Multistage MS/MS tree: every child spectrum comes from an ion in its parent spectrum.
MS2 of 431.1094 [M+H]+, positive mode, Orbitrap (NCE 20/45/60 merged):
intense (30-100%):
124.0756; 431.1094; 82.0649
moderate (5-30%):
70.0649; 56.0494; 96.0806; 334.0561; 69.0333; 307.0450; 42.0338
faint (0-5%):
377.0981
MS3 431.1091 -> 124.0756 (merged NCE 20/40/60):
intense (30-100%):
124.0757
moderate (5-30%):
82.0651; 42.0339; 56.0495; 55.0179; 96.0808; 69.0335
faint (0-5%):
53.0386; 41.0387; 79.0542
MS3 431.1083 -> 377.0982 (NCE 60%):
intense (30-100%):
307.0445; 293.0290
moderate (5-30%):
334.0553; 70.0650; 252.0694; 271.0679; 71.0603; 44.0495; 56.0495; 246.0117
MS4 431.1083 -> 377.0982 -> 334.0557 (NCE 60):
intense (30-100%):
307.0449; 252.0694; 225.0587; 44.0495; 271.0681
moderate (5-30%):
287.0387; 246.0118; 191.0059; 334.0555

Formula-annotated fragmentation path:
C21H18ClF2N4O2+ -(C14H8ClF2N3O)-> C7H10NO+
C21H18ClF2N4O2+ -(C3H2O)-> C18H16ClF2N4O+ -(C2H5N)-> C16H11ClF2N3O+
1. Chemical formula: C21H17ClF2N4O2
2. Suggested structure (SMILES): C1CN(C(=O)C=C)CCN1c1ncnc2c(F)c(-c3c(O)cccc3F)c(Cl)cc12
